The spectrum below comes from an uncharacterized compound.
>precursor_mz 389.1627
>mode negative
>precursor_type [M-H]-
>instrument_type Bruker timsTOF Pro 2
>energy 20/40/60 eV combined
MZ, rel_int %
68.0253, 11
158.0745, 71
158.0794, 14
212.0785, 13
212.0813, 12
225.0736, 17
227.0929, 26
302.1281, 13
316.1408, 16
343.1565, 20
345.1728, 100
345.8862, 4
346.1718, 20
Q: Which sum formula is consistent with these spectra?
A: C22H22N4O3
Q: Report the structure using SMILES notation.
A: Cc1cc(-n2cncn2)ccc1C(=O)N1CCC(C(=O)O)(c2ccccc2)CC1
